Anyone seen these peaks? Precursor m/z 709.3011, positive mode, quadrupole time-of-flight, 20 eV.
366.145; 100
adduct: [2M+Na]+
formula: C16H18FN7O
